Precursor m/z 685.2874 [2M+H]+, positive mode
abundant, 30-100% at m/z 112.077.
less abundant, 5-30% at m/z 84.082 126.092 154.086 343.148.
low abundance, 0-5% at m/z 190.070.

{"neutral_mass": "342.1402", "formula": "C19H22N2O2S", "fragments": "190.070 C11H12NS+; 154.086 C8H12NO2+; 126.092 C7H12NO+; 112.077 C6H10NO+; 84.082 C5H10N+", "smiles": "CC(=O)N1CCC(C(=O)Nc2cccc(-c3sccc3C)c2)CC1", "instrument": "Bruker timsTOF Pro 2", "collision_energy": "60 eV", "ccs": "246.6"}
